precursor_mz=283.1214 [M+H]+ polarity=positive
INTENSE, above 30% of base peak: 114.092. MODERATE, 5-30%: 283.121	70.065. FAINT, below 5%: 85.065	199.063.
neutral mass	282.1135
formula	C14H19ClN2O2
precursor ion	C14H20ClN2O2+
smiles	c1(NC(=O)CNCC2CCCO2)cc(Cl)ccc1C
instrument	Bruker timsTOF Pro 2
collision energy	20 eV
ccs	171.1
